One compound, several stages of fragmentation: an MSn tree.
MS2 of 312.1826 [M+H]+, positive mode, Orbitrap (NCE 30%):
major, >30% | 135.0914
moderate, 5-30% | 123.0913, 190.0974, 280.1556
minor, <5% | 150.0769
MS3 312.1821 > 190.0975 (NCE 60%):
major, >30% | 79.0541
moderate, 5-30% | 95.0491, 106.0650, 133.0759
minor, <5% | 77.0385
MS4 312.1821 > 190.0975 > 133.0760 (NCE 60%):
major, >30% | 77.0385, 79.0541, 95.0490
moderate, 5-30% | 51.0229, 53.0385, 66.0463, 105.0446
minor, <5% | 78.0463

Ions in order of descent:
C17H22N5O+ -(C7H10N2)-> C10H12N3O+ -(C2H3NO)-> C8H9N2+
Q: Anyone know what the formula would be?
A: C17H21N5O
Q: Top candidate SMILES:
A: c1(CNC(=O)c2ncnc3c2CCCC3)cccnc1N(C)C
